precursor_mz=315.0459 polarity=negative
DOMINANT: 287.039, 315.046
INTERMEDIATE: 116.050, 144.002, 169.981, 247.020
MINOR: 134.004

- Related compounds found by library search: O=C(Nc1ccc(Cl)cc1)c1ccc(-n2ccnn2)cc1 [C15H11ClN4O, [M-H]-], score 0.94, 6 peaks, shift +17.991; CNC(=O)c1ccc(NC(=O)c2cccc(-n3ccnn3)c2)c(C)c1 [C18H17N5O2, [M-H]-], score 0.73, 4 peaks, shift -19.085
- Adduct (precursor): [M-H]-
- Which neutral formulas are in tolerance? C15H10ClFN4O (+1.5 ppm), C12H16N2O4S2 (-6.2 ppm), C17H13ClO4 (+9.3 ppm); 82 CHNOPSFCl formulas within 10 ppm
- Formula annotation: C15H10ClFN4O
- Precursor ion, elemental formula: C15H9ClFN4O-
- Can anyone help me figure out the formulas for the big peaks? 169.981 C7H2ClFNO-, 144.002 C6H4ClFN-, 134.004 C7HFNO-
- Output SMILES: O=C(Nc1cc(F)cc(Cl)c1)c1cccc(-n2ccnn2)c1
- Which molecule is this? N-(3-chloro-5-fluorophenyl)-3-(1H-1,2,3-triazol-1-yl)benzamide
- Instrument: Bruker timsTOF Pro 2
- Collision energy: 20/40/60 eV combined
- CCS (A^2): 180.4
